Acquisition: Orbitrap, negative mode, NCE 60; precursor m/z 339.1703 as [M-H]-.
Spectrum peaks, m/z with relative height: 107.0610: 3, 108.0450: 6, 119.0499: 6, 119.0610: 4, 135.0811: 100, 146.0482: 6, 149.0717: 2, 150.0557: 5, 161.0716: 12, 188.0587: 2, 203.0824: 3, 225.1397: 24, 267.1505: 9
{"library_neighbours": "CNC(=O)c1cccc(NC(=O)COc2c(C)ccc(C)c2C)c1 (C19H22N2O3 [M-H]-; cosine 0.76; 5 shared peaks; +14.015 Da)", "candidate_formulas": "C15H24F4N2O2 (+0.5 ppm), C17H28ClF3O (-1.5 ppm), C10H22F2N8O3 (-2.1 ppm), C13H29FN4OS2 (+2.6 ppm), C20H24N2O3 (-3.3 ppm); 19 CHNOPSFCl formulas within 5 ppm", "formula": "C20H24N2O3", "rdbe": "10", "groups": "amide, benzene ring", "smiles": "CC(=O)Nc1cccc(NC(=O)C(C)Oc2ccc(C(C)C)cc2)c1", "name": "N-[3-(acetylamino)phenyl]-2-(4-isopropylphenoxy)propanamide"}
